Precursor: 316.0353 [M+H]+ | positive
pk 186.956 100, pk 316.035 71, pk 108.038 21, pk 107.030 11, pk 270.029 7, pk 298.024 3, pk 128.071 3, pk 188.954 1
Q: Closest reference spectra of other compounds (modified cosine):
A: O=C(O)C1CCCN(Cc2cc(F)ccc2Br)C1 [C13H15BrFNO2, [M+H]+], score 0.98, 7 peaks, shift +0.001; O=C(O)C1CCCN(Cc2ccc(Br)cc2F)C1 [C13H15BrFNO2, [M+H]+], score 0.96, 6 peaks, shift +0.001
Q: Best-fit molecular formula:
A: C13H15BrFNO2
Q: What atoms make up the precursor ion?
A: C13H16BrFNO2+
Q: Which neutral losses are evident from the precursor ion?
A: H2O (water) to 298.024, CH2O2 (formic acid (or H2O + CO)) to 270.029
Q: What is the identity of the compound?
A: 1-[(5-bromo-2-fluorophenyl)methyl]piperidine-3-carboxylic acid
Q: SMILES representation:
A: O=C(O)C1CCCN(Cc2cc(Br)ccc2F)C1
Q: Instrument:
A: Bruker timsTOF Pro 2
Q: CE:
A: stepped 20/40/60 eV
Q: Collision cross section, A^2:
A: 162.7
